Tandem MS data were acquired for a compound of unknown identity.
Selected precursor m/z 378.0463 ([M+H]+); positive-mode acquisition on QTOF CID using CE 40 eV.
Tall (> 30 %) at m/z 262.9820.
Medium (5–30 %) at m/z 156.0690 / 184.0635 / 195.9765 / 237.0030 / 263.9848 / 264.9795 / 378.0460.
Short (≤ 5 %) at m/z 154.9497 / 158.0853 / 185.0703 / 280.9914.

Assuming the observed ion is [M+H]+, M is 378.0463 - 1.0073 = 377.0390 Da.
The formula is C16H16BrN3O3 (+4.0 ppm, RDBE 10).
Fragment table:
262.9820 C11H8BrN2O+, loss of C5H9NO2
237.0030 C10H10BrN2+, loss of C6H7NO3
184.0635 C11H8N2O+, loss of C5H9BrNO2
156.0690 C10H8N2+, loss of C6H9BrNO3
Substructure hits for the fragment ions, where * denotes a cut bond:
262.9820 *C(=O)c1cnn(-c2cccc(Br)c2)c1C
237.0030 *c1cnn(-c2cccc(Br)c2)c1C
184.0635 *C(=O)c1cnn(-c2cccc(*)c2)c1C
156.0690 *c1cccc(-n2ncc(*)c2C)c1
The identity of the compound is Cc1c(C(=O)N(CC(=O)O)C2CC2)cnn1-c1cccc(Br)c1, formula C16H16BrN3O3.
